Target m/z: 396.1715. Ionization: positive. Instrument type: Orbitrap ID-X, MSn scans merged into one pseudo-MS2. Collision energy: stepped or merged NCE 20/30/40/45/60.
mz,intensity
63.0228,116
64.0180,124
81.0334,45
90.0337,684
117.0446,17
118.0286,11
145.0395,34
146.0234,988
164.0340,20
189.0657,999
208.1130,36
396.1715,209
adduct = [M+H]+
neutral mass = 395.1645
fragments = 208.1130 C12H15FNO+, 189.0657 C10H9N2O2+, 146.0234 C8H4NO2+, 145.0395 C8H5N2O+, 90.0337 C6H4N+, 81.0334 C5H5O+, 63.0228 C5H3+
formula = C22H22FN3O3
smiles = O=C(c1ccc(F)cc1)C1CCN(CCn2c(=O)[nH]c3ccccc3c2=O)CC1
name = Ketanserin
